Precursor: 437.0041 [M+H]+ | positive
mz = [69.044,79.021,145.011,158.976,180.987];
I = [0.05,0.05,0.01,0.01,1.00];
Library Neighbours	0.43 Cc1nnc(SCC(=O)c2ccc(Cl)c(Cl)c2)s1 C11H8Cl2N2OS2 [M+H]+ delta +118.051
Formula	C20H15Cl3N2OS
Class	Organoheterocyclic compounds > Benzothiophenes > 1-benzothiophenes
Smiles	n1ccn(CC(OCc2csc3c(Cl)cccc23)c2ccc(Cl)cc2Cl)c1
Name	Sertaconazole
Instrument	Orbitrap ID-X
Collision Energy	NCE 60%
